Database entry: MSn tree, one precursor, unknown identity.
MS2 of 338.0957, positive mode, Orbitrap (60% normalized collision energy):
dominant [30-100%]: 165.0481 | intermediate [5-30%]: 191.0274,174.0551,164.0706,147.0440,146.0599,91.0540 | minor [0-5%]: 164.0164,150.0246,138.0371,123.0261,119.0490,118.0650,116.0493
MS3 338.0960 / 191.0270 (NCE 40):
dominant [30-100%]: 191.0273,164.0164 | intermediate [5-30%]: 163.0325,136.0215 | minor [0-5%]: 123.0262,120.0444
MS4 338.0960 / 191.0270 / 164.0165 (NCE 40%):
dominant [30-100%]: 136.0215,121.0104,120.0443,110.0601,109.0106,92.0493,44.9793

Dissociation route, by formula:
C18H16N3O2S+, minus C9H9NO gives C9H7N2OS+, minus CHN gives C8H6NOS+
{"adduct": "[M+H]+", "formula": "C18H15N3O2S", "smiles": "Cc1ccc2nc(NC(=O)Cc3noc4ccc(C)cc34)sc2c1"}
